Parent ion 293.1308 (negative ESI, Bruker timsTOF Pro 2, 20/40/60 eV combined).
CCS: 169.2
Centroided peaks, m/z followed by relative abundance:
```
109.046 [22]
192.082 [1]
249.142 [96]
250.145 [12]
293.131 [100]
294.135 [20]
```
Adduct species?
[M-H]-
Give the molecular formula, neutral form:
C15H19FN2O3
Structure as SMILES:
Cc1cc(C(=O)N2CCCN(CC(=O)O)CC2)ccc1F
